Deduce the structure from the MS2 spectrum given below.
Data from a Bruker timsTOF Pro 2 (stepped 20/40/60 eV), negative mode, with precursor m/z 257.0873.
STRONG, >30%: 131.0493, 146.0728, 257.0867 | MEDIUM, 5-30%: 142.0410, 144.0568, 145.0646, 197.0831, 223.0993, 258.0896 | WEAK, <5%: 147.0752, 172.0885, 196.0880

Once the [M-H]- adduct is accounted for, M = 257.0873 + 1.0073 = 258.0946 Da.
Formula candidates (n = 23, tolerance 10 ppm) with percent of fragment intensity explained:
C10H15FN4OS -1.9 ppm, 84%
C13H14N4S +2.6 ppm, 96%
C10H12F2N4O2 +6.8 ppm, 82%
C5H10F4N8 -7.3 ppm, 88%
Best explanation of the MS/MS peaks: C13H14N4S (+2.6 ppm, RDBE 9).
Subformula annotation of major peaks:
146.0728 C8H8N3-, loss of C5H5NS
145.0646 C8H7N3-, loss of C5H6NS
144.0568 C8H6N3-, loss of C5H7NS
142.0410 C8H4N3-, loss of C5H9NS
131.0493 C7H5N3-, loss of C6H8NS
Likely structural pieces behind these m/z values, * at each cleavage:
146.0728 *N(C)c1nc2ccccc2[nH]1
145.0646 *N(C)c1nc2ccccc2[nH]1
144.0568 *N(C)c1nc2ccccc2[nH]1
142.0410 *CN(*)c1nc2ccccc2[nH]1
Formula C13H14N4S - structure Cc1ncsc1CN(C)c1nc2ccccc2[nH]1.
